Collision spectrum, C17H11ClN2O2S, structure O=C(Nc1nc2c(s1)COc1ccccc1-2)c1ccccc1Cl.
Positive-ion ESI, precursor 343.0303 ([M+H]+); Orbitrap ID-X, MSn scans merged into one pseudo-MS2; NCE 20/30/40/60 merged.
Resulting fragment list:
idx & mz & rel_int & label \\
1 & 74.015 & 0.12 & C6H2+ \\
2 & 75.023 & 0.79 & C6H3+ \\
3 & 84.984 & 0.07 &  \\
4 & 111.000 & 0.16 & C6H4Cl+ \\
5 & 129.010 & 0.25 &  \\
6 & 138.994 & 1.00 & C7H4ClO+ \\
7 & 139.005 & 0.55 &  \\
8 & 343.030 & 0.57 & C17H12ClN2O2S+ \\
